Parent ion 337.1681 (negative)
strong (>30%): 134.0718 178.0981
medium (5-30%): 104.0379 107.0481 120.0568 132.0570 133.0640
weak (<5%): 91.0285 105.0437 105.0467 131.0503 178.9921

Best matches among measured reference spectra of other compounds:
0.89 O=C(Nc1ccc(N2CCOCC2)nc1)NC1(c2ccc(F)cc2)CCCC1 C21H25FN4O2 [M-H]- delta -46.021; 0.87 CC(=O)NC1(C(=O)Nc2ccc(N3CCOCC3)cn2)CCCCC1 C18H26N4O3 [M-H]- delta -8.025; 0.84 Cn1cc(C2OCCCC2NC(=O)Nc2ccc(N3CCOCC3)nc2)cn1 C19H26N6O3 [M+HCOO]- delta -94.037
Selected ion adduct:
[M-H]-
Neutral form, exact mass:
338.1743
Formula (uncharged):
C19H22N4O2
Precursor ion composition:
C19H21N4O2-
Compound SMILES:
O=C(Nc1ccc(N2CCOCC2)nc1)NC1CCc2ccccc21
Instrument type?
Bruker timsTOF Pro 2
Collision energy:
40 eV
Collision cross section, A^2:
195.7
